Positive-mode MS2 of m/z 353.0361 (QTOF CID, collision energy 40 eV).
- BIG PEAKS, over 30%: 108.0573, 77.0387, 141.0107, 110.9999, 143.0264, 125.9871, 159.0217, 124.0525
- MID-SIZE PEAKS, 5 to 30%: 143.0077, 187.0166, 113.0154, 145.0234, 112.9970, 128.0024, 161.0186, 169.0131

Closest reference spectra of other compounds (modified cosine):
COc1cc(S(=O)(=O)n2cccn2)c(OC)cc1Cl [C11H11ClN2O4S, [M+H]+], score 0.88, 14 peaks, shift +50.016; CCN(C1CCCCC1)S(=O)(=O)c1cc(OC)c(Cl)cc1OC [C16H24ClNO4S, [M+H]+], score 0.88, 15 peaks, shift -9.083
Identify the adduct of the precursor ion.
[M+H]+
Elemental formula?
C15H13ClN2O4S
Which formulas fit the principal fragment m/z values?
143.0264 C7H8ClO+; 141.0107 C7H6ClO+; 113.0154 C6H6Cl+; 110.9999 C6H4Cl+; 77.0387 C6H5+
Structure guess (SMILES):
COc1cc(S(=O)(=O)n2cnc3ccccc32)c(OC)cc1Cl
Library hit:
1-(4-chloro-2,5-dimethoxybenzenesulfonyl)-1H-1,3-benzodiazole
